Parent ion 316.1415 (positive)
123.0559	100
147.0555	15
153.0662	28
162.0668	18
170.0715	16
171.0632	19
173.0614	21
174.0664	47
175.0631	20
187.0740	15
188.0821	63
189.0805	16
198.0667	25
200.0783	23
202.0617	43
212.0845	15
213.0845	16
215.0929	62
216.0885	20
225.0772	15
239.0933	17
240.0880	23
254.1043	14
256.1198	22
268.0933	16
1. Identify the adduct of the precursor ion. [M+H]+
2. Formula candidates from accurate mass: C14H25Cl2F2N (+3.2 ppm), C15H17N5O3 (+3.4 ppm), C10H23FN3O5P (-5.4 ppm); 36 CHNOPSFCl formulas within 10 ppm
3. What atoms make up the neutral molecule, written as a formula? C15H17N5O3
4. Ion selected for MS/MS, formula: C15H18N5O3+
5. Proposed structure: c1(NC(=O)c2cn(C)nc2COC)cn(C)nc1-c1ccco1
6. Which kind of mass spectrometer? Bruker timsTOF Pro 2
7. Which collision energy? 40 eV
8. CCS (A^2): 173.9
